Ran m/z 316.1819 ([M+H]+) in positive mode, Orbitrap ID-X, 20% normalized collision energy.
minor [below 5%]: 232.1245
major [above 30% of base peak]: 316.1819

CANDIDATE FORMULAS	C18H22FN3O (-0.2 ppm), C8H20F3N9O (+1.1 ppm), C20H26ClN (-2.4 ppm), C15H23F2N3O2 (-3.8 ppm); 10 CHNOPSFCl formulas within 5 ppm
FORMULA	C18H22FN3O
NAME	1-[2-(4-FLUOROPHENYL)-4H,5H,6H,7H,8H-PYRAZOLO[1,5-A][1,4]DIAZEPIN-5-YL]PENTAN-1-ONE
SMILES	CCCCC(=O)N1CCCn2nc(-c3ccc(F)cc3)cc2C1
